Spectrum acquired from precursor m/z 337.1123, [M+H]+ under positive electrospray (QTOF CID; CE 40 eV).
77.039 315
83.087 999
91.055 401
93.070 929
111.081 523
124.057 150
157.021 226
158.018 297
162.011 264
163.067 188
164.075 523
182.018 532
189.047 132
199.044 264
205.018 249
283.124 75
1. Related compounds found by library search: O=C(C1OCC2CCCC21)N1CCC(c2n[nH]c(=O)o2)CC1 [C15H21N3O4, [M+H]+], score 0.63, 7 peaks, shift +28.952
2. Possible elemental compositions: C17H18ClFN2O2 (+2.8 ppm), C8H22FN4O5PS (+5.3 ppm), C15H26ClO2PS (-8.8 ppm); 83 CHNOPSFCl formulas within 10 ppm
3. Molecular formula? C17H18ClFN2O2
4. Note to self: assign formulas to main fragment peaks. 199.044 C9H9ClFN2+; 157.021 C8H7ClF+; 111.081 C7H11O+; 93.070 C7H9+; 83.087 C6H11+
5. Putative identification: rac-5-[(3aR,6aS)-hexahydro-2H-cyclopenta[b]furan-3a-yl]-3-[2-(2-chloro-6-fluorophenyl)ethyl]-1,2,4-oxadiazole
6. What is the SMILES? Fc1cccc(Cl)c1CCc1noc(C23CCCC2OCC3)n1
